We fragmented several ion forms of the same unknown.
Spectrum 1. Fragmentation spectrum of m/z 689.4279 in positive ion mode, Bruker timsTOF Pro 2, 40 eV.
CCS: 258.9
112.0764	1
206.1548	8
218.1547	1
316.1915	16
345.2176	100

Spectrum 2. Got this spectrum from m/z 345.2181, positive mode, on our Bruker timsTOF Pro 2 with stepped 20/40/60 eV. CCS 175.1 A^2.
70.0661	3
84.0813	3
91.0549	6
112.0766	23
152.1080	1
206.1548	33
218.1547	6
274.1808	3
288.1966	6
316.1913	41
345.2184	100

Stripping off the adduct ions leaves 344.2103 from 689.4279 as [2M+H]+; 344.2108 from 345.2181 as [M+H]+.
{"formula": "C20H28N2O3", "fragments": "from the [2M+H]+ precursor, 345.2176 C20H29N2O3+; 316.1915 C19H26NO3+; 206.1548 C13H20NO+", "smiles": "c1(CCCOC2CCN(C(=O)C3(C)CCC(=O)NC3)C2)ccccc1"}
